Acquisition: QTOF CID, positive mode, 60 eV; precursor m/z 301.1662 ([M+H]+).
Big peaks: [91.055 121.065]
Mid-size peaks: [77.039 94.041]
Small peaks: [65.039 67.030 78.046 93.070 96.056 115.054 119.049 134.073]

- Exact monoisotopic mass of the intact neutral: 300.1586
- Candidate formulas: C16H20N4O2 (+1.0 ppm), C8H24N6O4S (+3.2 ppm), C12H16N10 (+9.9 ppm); 27 CHNOPSFCl formulas within 10 ppm
- State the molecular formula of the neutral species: C16H20N4O2
- Elemental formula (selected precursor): C16H21N4O2+
- Best-matching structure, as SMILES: COc1ccccc1CC(C)N(C)C(=O)c1nccnc1N
